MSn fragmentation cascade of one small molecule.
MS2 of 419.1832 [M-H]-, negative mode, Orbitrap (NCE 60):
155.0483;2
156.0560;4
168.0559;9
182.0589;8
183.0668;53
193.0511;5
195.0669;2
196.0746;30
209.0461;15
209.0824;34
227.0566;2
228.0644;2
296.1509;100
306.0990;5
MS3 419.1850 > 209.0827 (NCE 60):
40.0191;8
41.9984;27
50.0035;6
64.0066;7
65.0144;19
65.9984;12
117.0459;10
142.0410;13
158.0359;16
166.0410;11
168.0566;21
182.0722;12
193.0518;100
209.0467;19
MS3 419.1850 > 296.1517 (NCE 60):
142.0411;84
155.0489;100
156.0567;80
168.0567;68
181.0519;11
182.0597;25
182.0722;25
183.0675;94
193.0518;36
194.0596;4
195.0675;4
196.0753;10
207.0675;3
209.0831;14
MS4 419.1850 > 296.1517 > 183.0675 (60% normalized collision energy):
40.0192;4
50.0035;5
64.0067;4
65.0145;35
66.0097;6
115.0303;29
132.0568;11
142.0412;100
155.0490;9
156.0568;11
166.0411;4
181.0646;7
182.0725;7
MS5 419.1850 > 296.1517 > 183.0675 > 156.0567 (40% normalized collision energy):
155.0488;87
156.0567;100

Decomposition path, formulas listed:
C22H23N6O3- -(C10H14N2O3)-> C12H9N4-
C22H23N6O3- -(C6H5NO2)-> C16H18N5O- -(C6H11NO)-> C10H7N4- -(CHN)-> C9H6N3-
Q: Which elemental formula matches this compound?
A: C22H24N6O3
Q: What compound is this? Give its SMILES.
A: c1cccc2nc3c(C(=O)NCc4ccco4)c(N)n(CCN4CCOCC4)c3nc12
